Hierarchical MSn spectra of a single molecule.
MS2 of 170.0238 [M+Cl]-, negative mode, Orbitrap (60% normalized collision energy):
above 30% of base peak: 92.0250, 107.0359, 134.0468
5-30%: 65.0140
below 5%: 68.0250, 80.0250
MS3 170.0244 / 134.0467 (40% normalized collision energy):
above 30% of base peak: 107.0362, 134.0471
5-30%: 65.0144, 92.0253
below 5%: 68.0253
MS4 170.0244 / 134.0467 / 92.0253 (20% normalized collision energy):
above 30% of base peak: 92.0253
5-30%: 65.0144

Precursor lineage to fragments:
C5H5ClN5-, minus ClH gives C5H4N5-, minus CH2N2 gives C4H2N3-
What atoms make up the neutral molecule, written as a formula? C5H5N5. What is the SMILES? Nc1ncnc2nc[nH]c12. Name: adenine. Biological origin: Homo sapiens, Escherichia coli, Caenorhabditis elegans, Angelica sinensis and others.
